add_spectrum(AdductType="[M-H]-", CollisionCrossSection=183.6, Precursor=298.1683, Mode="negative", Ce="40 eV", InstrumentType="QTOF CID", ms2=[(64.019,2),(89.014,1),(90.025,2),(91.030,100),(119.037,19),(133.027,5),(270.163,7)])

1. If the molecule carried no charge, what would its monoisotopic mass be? 299.1746
2. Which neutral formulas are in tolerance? C8H23ClFN9 (+2.3 ppm), C16H21N5O (+3.2 ppm), C12H26FNO6 (+3.9 ppm), C8H25N7O3S (+5.4 ppm), C15H25NO5 (+7.7 ppm); 15 CHNOPSFCl formulas within 10 ppm
3. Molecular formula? C16H21N5O
4. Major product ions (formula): 119.037 C5H3N4-
5. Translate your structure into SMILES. O=C(NC1CCCCC12CCCC2)c1ccc2nnnn2c1
